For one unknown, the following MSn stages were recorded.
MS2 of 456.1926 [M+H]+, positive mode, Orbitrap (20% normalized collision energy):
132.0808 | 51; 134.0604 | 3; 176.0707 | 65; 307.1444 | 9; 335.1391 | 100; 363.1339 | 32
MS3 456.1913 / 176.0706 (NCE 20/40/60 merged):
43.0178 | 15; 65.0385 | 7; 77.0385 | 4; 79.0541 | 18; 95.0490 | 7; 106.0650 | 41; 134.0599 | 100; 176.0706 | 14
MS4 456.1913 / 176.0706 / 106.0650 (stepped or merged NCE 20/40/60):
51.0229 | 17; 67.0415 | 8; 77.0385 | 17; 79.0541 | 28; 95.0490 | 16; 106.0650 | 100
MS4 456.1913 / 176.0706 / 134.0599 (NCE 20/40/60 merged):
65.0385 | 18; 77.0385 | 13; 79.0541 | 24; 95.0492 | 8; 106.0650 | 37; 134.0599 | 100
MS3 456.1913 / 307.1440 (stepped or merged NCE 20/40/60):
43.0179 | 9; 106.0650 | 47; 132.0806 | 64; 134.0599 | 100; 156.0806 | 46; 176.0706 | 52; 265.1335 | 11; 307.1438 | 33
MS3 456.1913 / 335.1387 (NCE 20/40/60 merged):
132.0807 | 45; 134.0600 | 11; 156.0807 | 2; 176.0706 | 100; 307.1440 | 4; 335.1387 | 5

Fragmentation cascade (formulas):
C27H26N3O4+, minus C17H16N2O2 gives C10H10NO2+, minus C3H2O2 gives C7H8N+
C27H26N3O4+, minus C17H16N2O2 gives C10H10NO2+, minus C2H2O gives C8H8NO+
C27H26N3O4+, minus C8H7NO2 gives C19H19N2O2+
C27H26N3O4+, minus C7H7NO gives C20H19N2O3+
What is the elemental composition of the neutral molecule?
C27H25N3O4
Candidate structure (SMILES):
CC(=O)N1CC(C(=O)N2c3ccccc3CCC2C(=O)Nc2ccccc2)Oc2ccccc21
Compound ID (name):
1-(4-acetyl-3,4-dihydro-2H-1,4-benzoxazine-2-carbonyl)-N-phenyl-1,2,3,4-tetrahydroquinoline-2-carboxamide
